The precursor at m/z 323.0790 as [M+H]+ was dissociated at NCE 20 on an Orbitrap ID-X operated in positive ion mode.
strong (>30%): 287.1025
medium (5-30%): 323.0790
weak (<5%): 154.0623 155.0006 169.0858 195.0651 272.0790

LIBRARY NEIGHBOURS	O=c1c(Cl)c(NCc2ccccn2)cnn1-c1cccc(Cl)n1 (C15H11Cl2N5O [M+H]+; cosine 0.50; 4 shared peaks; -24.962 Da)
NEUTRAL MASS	322.0720
FORMULA	C15H15ClN2O4
PRECURSOR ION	C15H16ClN2O4+
FRAGMENTS	287.1025 C15H15N2O4+
NEUTRAL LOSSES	ClH (hydrogen chloride) to 287.1025
GROUPS	amide, methoxy, benzene ring, pyridine, aryl chloride
SMILES	COc1cc(C(=O)Nc2cccc(Cl)n2)cc(OC)c1OC
